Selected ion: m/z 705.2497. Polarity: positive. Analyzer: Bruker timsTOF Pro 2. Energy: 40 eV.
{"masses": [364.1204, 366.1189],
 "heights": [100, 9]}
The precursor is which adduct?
[2M+Na]+
From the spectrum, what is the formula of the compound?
C16H23NO5S
